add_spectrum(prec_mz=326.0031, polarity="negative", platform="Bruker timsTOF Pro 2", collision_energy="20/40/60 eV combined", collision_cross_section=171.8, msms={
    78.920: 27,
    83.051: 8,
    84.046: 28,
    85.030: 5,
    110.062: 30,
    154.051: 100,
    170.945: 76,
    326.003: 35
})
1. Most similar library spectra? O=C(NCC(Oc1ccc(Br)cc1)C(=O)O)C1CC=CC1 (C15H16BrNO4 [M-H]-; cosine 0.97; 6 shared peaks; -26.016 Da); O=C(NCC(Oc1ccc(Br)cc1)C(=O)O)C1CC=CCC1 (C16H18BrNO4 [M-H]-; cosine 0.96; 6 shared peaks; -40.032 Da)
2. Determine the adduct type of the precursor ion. [M-H]-
3. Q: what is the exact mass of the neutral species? 327.0106
4. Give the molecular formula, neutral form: C13H14BrNO4
5. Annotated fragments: 170.945 C6H4BrO-; 154.051 C7H8NO3-; 110.062 C6H8NO-; 84.046 C4H6NO-; 78.920 Br-
6. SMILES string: O=C(NCC(Oc1ccc(Br)cc1)C(=O)O)C1CC1
